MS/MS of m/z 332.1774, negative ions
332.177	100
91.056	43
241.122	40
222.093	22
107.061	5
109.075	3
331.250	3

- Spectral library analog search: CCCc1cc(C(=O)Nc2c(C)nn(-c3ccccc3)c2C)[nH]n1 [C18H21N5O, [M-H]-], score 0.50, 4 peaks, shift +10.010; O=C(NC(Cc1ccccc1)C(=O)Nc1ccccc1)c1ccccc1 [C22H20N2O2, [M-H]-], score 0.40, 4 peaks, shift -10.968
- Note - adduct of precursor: [M-H]-
- Possible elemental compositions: C21H23N3O (+1.7 ppm), C13H27N5O3S (+3.6 ppm), C17H29ClFNO2 (-7.2 ppm), C10H23N9O4 (-7.9 ppm), C12H26F3N3O4 (-8.6 ppm); 26 CHNOPSFCl formulas within 10 ppm
- Which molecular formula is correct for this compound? C21H23N3O
- Assign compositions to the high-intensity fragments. 241.122 C14H15N3O-, 222.093 C15H12NO-, 91.056 C7H7-
- Propose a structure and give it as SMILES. N#CC1CCN(C(=O)NC(Cc2ccccc2)c2ccccc2)CC1
- Instrument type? Bruker timsTOF Pro 2
- Which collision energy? 20 eV
- CCS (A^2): 185.2
